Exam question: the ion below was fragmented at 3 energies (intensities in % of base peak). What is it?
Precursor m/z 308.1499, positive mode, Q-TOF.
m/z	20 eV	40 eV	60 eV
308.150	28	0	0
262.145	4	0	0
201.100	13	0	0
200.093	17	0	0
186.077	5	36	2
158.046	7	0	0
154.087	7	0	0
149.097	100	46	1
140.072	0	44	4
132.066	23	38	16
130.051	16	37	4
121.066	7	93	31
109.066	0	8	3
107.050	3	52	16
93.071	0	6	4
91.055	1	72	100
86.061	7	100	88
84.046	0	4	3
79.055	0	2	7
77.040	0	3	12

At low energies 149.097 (C10H13O+) dominates the spectrum; 91.055 (C7H7+) does so at high energies.
Which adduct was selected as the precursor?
[M+H]+
MS2 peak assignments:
201.100 C9H15NO4+; 200.093 C9H14NO4+; 186.077 C8H12NO4+; 149.097 C10H13O+; 140.072 C7H10NO2+; 132.066 C5H10NO3+; 130.051 C5H8NO3+; 121.066 C8H9O+
Predicted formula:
C16H21NO5
Enter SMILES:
N1(C(=O)C(CC)Oc2ccccc2C)CCOC(C(=O)O)C1
